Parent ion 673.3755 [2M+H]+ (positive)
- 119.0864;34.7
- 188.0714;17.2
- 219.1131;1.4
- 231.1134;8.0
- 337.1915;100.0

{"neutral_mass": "336.1838", "formula": "C21H24N2O2", "fragments": "337.1915 C21H25N2O2+, 231.1134 C13H15N2O2+, 188.0714 C11H10NO2+, 119.0864 C9H11+", "smiles": "Cc1cccc(C)c1CN(C)C(=O)c1cccc(NC(=O)C2CC2)c1", "instrument": "Bruker timsTOF Pro 2", "collision_energy": "stepped 20/40/60 eV", "ccs": "261.2"}
